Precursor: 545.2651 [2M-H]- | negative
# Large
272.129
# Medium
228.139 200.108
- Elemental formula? C16H19NO3
- Assigned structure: Cc1ccccc1C1CC1C(=O)NC1(C(=O)O)CCC1
- MS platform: Bruker timsTOF Pro 2
- Which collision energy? stepped 20/40/60 eV
- CCS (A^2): 238.1
